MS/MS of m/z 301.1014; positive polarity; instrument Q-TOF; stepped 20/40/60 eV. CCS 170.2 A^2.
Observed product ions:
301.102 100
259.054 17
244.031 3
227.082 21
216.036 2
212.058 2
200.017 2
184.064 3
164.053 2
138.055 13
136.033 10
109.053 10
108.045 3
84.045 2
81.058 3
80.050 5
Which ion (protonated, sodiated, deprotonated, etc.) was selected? [M+H]+
Neutral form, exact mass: 300.0932
What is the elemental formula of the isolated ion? C16H17N2O2S+
Assign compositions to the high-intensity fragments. 259.054 C13H11N2O2S+, 227.082 C13H11N2O2+, 138.055 C7H8NO2+, 136.033 C8H8S+, 109.053 C6H7NO+
Which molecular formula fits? C16H16N2O2S
From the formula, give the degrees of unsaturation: 10
What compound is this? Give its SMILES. CC1CN(C(=O)c2ccc(=O)n(C)c2)c2ccccc2S1
